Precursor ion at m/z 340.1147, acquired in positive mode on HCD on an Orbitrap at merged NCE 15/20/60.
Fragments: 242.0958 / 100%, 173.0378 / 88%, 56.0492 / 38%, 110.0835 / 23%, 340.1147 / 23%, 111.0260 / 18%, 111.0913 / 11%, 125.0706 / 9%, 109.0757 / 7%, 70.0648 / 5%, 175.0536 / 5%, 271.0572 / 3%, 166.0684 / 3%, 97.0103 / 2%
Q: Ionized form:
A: [M+H]+
Q: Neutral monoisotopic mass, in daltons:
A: 339.1075
Q: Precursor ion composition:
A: C15H22N3O2S2+
Q: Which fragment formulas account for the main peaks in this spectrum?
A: 242.0958 C10H16N3O2S+; 173.0378 C6H9N2O2S+; 111.0913 C6H11N2+; 111.0260 C6H7S+; 110.0835 C6H10N2+; 109.0757 C6H9N2+; 70.0648 C4H8N+; 56.0492 C3H6N+
Q: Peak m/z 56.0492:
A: C3H6N+
Q: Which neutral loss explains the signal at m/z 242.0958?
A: C5H6S
Q: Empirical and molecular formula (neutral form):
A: C15H21N3O2S2
Q: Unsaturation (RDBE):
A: 7
Q: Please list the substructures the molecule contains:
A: sulfonamide; thiophene; pyrazole
Q: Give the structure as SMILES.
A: Cc1nn(C)c(C)c1S(=O)(=O)N(CCc1cccs1)C1CC1
